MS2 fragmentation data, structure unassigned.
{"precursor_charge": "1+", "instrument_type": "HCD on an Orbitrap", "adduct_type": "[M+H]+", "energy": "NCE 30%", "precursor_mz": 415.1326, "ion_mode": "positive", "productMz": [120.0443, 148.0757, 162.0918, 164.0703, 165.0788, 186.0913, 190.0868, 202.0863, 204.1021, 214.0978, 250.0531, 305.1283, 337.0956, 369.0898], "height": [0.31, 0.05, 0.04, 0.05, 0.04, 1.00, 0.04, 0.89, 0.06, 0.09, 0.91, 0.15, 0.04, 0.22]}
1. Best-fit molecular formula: C21H22N2O5S
2. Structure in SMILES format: CCOC(=O)c1ccccc1NS(=O)(=O)c1cc2c3c(c1)CCC(=O)N3CCC2
